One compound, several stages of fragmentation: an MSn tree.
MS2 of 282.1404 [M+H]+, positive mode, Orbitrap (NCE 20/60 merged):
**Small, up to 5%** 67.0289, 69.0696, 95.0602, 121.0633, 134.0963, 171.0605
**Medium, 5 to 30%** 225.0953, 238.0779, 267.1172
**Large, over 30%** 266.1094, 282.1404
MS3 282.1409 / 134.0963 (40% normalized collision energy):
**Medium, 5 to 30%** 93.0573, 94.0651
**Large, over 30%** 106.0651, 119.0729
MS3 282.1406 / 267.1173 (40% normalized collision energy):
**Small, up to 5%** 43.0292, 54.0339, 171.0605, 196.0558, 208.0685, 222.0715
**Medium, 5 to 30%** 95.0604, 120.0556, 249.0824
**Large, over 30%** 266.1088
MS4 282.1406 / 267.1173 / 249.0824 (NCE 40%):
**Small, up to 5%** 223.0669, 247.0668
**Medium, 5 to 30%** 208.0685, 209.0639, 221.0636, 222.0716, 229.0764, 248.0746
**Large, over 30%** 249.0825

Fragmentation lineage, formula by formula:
C17H17FN3+, minus CH3 gives C16H14FN3+, minus H4N gives C16H10FN2+
FORMULA	C17H16FN3
CLASS	Naphthalenes
SMILES	CC(C)c1cc(-c2ccc(F)c3ccccc23)nc(N)n1
